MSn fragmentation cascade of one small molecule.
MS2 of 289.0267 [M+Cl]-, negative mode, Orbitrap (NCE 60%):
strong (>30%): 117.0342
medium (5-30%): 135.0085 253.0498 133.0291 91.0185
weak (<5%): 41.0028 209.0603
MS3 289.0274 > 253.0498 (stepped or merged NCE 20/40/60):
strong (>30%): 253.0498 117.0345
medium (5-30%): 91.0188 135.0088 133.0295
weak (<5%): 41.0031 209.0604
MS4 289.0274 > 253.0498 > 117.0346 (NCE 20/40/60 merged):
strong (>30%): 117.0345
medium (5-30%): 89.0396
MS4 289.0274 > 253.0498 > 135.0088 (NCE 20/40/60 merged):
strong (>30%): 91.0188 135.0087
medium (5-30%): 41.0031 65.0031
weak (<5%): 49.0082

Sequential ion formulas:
C15H10ClO4- -(ClH)-> C15H9O4- -(C7H4O3)-> C8H5O-
{"formula": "C15H10O4", "smiles": "O=c1cc(-c2ccc(O)cc2)oc2cccc(O)c12", "name": "4',5-Dihydroxyflavone"}
